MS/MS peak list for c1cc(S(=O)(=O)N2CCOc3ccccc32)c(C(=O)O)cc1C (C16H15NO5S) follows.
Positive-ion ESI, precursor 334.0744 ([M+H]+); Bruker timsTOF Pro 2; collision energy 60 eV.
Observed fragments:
Large (over 30%): 120.0448, 135.0683
Medium (5 to 30%): 93.0343, 106.0659, 134.0606, 152.0625, 153.0685, 165.0703, 168.0817, 181.0653, 222.0561
Small (up to 5%): 167.0777, 180.0813, 196.0762
Ion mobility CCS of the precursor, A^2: 171.1
